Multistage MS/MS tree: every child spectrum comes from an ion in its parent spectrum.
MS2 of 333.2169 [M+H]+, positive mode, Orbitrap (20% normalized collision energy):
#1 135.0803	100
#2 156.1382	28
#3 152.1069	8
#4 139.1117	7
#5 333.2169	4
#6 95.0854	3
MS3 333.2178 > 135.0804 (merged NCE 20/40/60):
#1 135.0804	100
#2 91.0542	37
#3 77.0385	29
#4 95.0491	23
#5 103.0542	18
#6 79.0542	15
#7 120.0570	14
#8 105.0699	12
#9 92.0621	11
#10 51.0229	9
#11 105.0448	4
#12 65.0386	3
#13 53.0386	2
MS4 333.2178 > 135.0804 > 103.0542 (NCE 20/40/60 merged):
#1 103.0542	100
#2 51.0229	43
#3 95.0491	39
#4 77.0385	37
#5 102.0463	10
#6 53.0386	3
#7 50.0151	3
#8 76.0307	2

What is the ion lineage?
C19H29N2O3+ -(C10H18N2O2)-> C9H11O+ -(CH4O)-> C8H7+
formula	C19H28N2O3
smiles	COc1cc(CNC(=O)NC2CCCC23CCOCC3)ccc1C
